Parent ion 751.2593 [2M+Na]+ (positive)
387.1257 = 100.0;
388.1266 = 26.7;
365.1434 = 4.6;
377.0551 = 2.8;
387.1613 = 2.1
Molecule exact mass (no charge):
364.1347
Which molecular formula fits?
C17H18F2N4O3
Which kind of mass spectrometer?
Bruker timsTOF Pro 2
CE:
60 eV
Collision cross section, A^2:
248.2
